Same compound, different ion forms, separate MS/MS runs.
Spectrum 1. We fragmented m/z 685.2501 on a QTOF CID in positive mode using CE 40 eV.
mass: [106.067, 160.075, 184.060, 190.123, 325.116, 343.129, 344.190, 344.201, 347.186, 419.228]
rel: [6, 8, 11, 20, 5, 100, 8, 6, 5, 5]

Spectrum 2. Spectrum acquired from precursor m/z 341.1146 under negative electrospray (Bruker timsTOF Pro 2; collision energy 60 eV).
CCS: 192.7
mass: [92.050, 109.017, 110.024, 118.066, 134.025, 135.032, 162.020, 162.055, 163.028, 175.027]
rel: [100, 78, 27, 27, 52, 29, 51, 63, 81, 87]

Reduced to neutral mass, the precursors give 342.1214 from 685.2501 as [2M+H]+, 342.1219 from 341.1146 as [M-H]-.
Assigned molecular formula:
C18H18N2O5
Label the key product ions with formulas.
from the [2M+H]+ precursor, 343.129 C18H19N2O5+; 184.060 C8H10NO4+; 160.075 C10H10NO+; 106.067 C7H8N+
Candidate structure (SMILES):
CCN(C(=O)c1ccc(C(=O)O)o1)C1CCN(c2ccccc2)C1=O
